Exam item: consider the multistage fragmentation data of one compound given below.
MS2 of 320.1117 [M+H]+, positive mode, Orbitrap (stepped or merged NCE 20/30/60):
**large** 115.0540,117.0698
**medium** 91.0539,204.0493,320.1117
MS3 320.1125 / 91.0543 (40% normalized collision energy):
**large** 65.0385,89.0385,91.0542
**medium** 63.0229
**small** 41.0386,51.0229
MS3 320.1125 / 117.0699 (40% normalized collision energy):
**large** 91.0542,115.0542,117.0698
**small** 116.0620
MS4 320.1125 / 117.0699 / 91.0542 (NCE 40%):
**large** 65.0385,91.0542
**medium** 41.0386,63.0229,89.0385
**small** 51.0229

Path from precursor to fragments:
C15H13F3N5+, minus C8H6F3N5 gives C7H7+
C15H13F3N5+, minus C6H4F3N5 gives C9H9+, minus C2H2 gives C7H7+
Formula	C15H12F3N5
Smiles	FC(F)(F)c1cc(NCC2Cc3ccccc32)n2ncnc2n1
